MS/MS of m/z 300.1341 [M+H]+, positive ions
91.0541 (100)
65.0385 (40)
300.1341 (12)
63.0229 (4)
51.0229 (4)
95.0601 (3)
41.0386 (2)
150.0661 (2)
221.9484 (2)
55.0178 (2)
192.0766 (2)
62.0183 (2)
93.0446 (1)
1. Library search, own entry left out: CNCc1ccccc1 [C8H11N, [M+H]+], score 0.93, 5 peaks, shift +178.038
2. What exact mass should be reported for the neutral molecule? 299.1270
3. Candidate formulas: C16H17N3O3 (-0.6 ppm), C13H21ClF3NO (+1.5 ppm), C8H21N5O5S (+1.6 ppm), C10H18N7O2P (+2.9 ppm), C9H23ClN5O2P (-3.2 ppm); 16 CHNOPSFCl formulas within 5 ppm
4. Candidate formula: C16H17N3O3
5. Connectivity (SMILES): Cc1cc(C(=O)N(CCC(=O)O)Cc2ccccc2)ncn1
6. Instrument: Orbitrap ID-X, MSn scans merged into one pseudo-MS2
7. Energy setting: merged NCE 15/20/30/40/60
